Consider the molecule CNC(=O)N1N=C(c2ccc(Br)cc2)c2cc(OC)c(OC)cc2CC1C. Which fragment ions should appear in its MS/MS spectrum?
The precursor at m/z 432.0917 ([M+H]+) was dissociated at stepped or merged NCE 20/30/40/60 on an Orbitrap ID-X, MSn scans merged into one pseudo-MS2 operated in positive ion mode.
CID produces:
432.0910:100 321.1233:97 307.1077:71 276.1259:48 322.1312:47 305.0921:41 247.0866:30 204.1019:29 291.0765:18 176.0706:18 177.0910:16 278.0687:15 277.0973:13 160.0756:12 375.0701:11 205.0760:10
